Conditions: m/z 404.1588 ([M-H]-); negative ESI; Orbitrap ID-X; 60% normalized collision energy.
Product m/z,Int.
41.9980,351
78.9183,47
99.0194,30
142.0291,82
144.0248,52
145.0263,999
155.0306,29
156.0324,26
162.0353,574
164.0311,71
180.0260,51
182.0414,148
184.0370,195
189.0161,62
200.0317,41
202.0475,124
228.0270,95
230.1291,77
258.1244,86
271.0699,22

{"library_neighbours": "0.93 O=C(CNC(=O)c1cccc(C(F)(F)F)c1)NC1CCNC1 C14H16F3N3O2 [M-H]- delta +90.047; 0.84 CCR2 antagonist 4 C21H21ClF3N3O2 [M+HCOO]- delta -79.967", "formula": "C21H22F3N3O2", "fragments": "258.1244 C14H16N3O2-; 230.1291 C13H16N3O-; 184.0370 C9H5F3N-; 164.0311 C9H4F2N-; 145.0263 C7H4F3-; 142.0291 C9H4NO-; 41.9980 CNO-", "smiles": "FC(F)(F)c1cccc(C(=O)NCC(=O)NC2CCN(Cc3ccccc3)C2)c1"}
